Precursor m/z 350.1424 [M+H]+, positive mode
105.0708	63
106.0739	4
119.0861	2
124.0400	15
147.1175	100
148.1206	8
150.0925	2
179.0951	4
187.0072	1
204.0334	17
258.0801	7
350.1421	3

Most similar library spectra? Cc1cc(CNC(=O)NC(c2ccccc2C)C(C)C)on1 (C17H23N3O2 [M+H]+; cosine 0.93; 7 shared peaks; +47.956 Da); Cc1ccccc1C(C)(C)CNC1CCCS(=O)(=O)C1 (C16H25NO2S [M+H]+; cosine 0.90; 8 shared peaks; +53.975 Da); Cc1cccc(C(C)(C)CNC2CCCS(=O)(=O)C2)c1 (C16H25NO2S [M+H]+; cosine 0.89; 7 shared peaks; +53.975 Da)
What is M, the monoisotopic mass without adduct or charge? 349.1348
Possible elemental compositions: C10H25ClFN5O3S (+0.2 ppm), C18H23NO4S (+1.0 ppm), C9H22F2N5O5P (+7.1 ppm); 62 CHNOPSFCl formulas within 10 ppm
Empirical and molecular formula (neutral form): C18H23NO4S
Canonical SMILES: Cc1ccccc1C(NC(=O)c1ccc(CS(C)(=O)=O)o1)C(C)C
MS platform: Bruker timsTOF Pro 2
CE: 20 eV
Collision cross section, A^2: 181.3
